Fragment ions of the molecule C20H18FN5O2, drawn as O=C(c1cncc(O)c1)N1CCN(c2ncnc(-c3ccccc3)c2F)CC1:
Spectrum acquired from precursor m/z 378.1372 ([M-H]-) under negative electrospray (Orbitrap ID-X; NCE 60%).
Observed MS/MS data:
41.998,6 94.029,62 120.045,7 136.040,10 147.019,8 148.027,7 161.035,6 163.050,100 188.062,17 194.072,7 378.137,3
